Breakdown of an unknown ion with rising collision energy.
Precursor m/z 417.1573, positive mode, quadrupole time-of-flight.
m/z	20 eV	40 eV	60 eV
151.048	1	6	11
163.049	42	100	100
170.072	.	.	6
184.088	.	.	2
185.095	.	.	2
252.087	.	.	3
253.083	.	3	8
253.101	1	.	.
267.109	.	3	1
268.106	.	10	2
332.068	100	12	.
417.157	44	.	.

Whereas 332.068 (C13H13F3N3O2S+) is the most intense fragment under gentle conditions, 163.049 (C6H6F3N2+) prevails under harsh ones.
Q: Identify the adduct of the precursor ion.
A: [M+H]+
Q: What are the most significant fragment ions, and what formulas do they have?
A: 332.068 C13H13F3N3O2S+; 268.106 C13H13F3N3+; 163.049 C6H6F3N2+; 151.048 C5H6F3N2+
Q: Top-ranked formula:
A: C18H23F3N4O2S
Q: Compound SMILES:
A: Cc1ccc(S(=O)(=O)N2CCCCC2)cc1NCc1nccn1CC(F)(F)F
